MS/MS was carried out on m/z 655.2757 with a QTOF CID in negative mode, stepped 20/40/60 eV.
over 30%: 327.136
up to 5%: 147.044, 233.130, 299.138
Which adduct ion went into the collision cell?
[2M-H]-
Anyone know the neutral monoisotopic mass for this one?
328.1423
Neutral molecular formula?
C18H20N2O4
Product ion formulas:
327.136 C18H19N2O4-
Canonical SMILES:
Oc1cc(CC(=O)N2CCN(C(=O)c3ccco3)CC2)ccc1C
